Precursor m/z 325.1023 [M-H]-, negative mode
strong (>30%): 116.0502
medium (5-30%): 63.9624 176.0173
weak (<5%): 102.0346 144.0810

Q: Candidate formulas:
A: C18H18N2O2S (+2.1 ppm), C7H15F5N6O3 (-9.2 ppm), C14H22Cl2F2N2 (-9.9 ppm); 65 CHNOPSFCl formulas within 10 ppm
Q: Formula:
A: C18H18N2O2S
Q: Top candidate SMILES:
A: CC1CC(NS(=O)(=O)Cc2cccc(C#N)c2)c2ccccc21
Q: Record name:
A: 1-(3-cyanophenyl)-N-(3-methyl-2,3-dihydro-1H-inden-1-yl)methanesulfonamide
Q: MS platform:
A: Bruker timsTOF Pro 2
Q: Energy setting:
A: 40 eV
